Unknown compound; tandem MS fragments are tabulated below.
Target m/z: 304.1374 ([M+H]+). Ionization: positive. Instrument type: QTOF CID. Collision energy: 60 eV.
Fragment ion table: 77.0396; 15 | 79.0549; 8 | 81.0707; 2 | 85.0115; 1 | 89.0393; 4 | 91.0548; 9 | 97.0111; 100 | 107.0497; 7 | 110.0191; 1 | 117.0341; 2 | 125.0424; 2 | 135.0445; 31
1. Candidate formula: C17H21NO2S
2. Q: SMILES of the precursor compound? CCN(Cc1cccc(C(=O)O)c1)C(C)Cc1ccsc1
3. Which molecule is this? 3-({ethyl[1-(thiophen-3-yl)propan-2-yl]amino}methyl)benzoic acid
